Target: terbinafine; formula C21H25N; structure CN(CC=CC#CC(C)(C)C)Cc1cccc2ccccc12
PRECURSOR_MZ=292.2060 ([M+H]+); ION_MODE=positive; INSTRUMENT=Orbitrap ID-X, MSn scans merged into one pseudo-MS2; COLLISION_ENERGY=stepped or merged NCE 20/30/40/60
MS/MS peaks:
peak_mz:51.023, abundance:0.049, ann:C4H3+
peak_mz:63.023, abundance:0.058, ann:C5H3+
peak_mz:65.038, abundance:0.068, ann:C5H5+
peak_mz:89.038, abundance:0.100, ann:C7H5+
peak_mz:91.054, abundance:0.090, ann:C7H7+
peak_mz:93.070, abundance:0.072, ann:C7H9+
peak_mz:105.070, abundance:0.023, ann:C8H9+
peak_mz:115.054, abundance:0.662, ann:C9H7+
peak_mz:141.070, abundance:1.000, ann:C11H9+
peak_mz:170.096, abundance:0.020, ann:C12H12N+
peak_mz:292.206, abundance:0.028, ann:C21H26N+
